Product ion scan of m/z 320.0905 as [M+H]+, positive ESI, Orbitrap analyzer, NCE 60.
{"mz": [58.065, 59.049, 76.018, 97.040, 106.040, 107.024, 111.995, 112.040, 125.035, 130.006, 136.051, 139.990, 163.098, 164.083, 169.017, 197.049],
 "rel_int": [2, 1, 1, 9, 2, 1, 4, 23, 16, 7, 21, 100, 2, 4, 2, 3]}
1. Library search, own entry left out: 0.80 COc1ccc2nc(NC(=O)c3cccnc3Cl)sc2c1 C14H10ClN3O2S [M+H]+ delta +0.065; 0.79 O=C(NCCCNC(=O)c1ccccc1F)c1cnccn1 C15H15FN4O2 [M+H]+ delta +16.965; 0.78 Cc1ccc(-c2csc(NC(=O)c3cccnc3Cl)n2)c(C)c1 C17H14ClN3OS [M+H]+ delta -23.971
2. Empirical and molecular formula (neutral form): C14H14ClN5O2
3. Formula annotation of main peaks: 164.083 C8H10N3O+, 139.990 C6H3ClNO+, 136.051 C6H6N3O+, 125.035 C5H5N2O2+, 112.040 C5H6NO2+, 111.995 C5H3ClN+, 97.040 C4H5N2O+
4. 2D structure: O=C(NCCCNC(=O)c1cnccn1)c1cccnc1Cl
